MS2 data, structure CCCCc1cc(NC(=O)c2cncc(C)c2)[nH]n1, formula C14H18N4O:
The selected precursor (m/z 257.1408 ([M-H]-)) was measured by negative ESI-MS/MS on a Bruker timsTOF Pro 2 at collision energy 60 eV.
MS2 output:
m/z,Abund %,assignment
92.050,13,C6H6N-
121.028,100,C5H3N3O-
122.036,4,C5H4N3O-
134.037,16,C6H4N3O-
164.082,15,C8H10N3O-
